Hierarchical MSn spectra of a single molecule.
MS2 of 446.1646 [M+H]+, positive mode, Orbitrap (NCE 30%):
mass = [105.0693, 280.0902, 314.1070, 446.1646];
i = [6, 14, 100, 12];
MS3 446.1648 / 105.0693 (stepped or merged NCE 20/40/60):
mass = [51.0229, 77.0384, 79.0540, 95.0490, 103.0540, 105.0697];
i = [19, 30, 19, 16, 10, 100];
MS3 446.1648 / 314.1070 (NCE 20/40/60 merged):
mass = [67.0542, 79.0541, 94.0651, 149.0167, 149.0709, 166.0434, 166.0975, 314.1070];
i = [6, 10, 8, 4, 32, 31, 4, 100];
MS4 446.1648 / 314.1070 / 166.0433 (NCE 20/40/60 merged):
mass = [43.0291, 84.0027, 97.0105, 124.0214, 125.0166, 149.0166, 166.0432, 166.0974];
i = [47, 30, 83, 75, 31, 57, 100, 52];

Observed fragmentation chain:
C24H24N5O2S+, minus C16H15N5O2S gives C8H9+
C24H24N5O2S+, minus C9H8O gives C15H16N5OS+, minus C8H8N2O gives C7H8N3S+
Question: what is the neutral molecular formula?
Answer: C24H23N5O2S
Question: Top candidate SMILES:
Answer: Cc1cccc(CC(=O)Nc2cc(-c3cccs3)nn2-c2nc(=O)c3c([nH]2)CCCC3)c1
